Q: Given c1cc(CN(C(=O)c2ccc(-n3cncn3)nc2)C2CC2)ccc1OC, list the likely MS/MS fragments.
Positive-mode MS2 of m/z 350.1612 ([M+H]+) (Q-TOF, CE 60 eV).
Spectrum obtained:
77.039:6[C6H5+] 78.048:6[C6H6+] 91.055:8[C7H7+] 92.037:15 93.045:6 118.041:10 119.048:100[C8H7O+] 121.065:64[C8H9O+] 133.065:24[C9H9O+] 145.042:5 146.060:48[C9H8NO+] 146.072:28 147.080:12[C10H11O+] 173.084:5 174.067:12 187.062:24[C9H7N4O+]
